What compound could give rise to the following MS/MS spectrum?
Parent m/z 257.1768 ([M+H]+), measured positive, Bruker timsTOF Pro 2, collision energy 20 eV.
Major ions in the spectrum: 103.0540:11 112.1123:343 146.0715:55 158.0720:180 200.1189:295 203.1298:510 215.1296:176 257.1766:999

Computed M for [M+H]+: 257.1768 - 1.0073 = 256.1695
Within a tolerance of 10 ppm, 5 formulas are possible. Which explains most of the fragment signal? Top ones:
C12H21FN4O -1.6 ppm, 23%
C15H20N4 +2.8 ppm, 99%
C14H25ClN2 -4.3 ppm, 22%
C9H22F2N4O2 -6.1 ppm, 0%
C14H24O4 +8.1 ppm, 0%
In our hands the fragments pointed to C15H20N4: +2.8 ppm, RDBE 8.
What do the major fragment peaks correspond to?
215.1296 C12H15N4+, loss of C3H6
203.1298 C11H15N4+, loss of C4H6
200.1189 C12H14N3+, loss of C3H7N
158.0720 C9H8N3+, loss of C6H13N
112.1123 C7H14N+, loss of C8H7N3
Fragment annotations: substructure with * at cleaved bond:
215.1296 *CN(CC)Cc1ncn(-c2ccccc2)n1
203.1298 *N(CC)Cc1ncn(-c2ccccc2)n1
158.0720 *Cc1ncn(-c2ccccc2)n1
112.1123 *CN(CC)CC1CC1
Conclusion: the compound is CCN(Cc1ncn(-c2ccccc2)n1)CC1CC1, formula C15H20N4.
